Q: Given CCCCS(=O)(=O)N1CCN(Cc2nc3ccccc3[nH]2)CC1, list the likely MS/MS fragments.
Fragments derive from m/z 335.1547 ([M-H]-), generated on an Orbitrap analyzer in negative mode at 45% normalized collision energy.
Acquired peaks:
{"ions": {"63.962": 4,"79.981": 5,"85.077": 2,"121.033": 2,"130.054": 11,"136.044": 14,"149.039": 3,"172.088": 11,"186.104": 8,"205.102": 18,"215.130": 100}}
